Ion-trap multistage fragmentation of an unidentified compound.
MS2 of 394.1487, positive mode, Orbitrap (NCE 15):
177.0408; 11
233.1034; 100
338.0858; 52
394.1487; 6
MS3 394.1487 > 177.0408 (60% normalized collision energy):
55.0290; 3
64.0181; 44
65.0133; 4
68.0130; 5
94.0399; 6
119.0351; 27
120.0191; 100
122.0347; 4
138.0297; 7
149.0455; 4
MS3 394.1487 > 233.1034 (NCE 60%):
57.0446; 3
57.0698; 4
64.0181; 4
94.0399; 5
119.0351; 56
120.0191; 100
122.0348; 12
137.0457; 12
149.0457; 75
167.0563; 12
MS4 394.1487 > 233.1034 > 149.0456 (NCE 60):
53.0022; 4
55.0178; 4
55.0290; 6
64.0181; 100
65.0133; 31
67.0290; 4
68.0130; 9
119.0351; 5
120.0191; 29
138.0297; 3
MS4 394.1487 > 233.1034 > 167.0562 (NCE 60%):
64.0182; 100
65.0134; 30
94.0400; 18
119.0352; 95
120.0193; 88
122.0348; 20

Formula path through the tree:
C18H19F3N5O2+ -(C11H14F3N)-> C7H5N4O2+
C18H19F3N5O2+ -(C7H6F3N)-> C11H13N4O2+ -(C5H8O)-> C6H5N4O+
{"adduct": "[M+H]+", "formula": "C18H18F3N5O2", "smiles": "CC(C)(C)n1ncc2c(=O)n(CC(=O)Nc3ccccc3C(F)(F)F)cnc21"}
